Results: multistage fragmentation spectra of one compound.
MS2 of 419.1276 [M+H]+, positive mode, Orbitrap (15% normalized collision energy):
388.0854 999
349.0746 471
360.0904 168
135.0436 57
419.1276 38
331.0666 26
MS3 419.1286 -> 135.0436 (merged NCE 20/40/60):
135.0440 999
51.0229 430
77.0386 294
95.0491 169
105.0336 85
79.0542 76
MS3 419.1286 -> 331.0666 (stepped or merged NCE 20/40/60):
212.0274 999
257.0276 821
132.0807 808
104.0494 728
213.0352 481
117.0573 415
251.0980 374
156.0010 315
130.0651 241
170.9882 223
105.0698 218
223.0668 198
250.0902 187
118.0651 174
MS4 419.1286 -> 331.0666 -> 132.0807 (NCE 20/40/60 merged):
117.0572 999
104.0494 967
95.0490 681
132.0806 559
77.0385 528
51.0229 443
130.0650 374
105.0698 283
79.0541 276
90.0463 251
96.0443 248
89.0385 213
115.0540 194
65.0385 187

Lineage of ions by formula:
C20H21ClFN4O3+ -(C3H8N2O)-> C17H13ClFN2O2+ -(C8H3ClFNO2)-> C9H10N+
Molecular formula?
C20H20ClFN4O3
SMILES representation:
CNC(=O)CNC(=O)c1cccc(NC2CCN(c3ccc(Cl)c(F)c3)C2=O)c1
